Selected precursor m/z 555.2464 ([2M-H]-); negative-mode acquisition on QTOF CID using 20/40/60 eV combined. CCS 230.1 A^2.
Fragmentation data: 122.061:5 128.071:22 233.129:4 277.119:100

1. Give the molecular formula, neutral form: C14H18N2O4
2. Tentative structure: Cc1cccn(CC(=O)N2CCC(C(=O)O)CC2)c1=O
